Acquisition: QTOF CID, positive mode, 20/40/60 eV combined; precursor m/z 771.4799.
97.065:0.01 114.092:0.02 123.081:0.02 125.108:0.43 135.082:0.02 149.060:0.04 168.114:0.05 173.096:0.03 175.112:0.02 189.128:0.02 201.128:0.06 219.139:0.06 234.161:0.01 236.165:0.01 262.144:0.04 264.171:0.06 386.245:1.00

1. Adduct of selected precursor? [2M+H]+
2. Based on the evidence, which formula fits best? C22H31N3O3
3. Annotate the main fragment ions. 386.245 C22H32N3O3+; 264.171 C14H22N3O2+; 125.108 C7H13N2+
4. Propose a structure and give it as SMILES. COc1ccc(C)cc1C1(CNC(=O)NC2CCCCC2C#N)CCOCC1
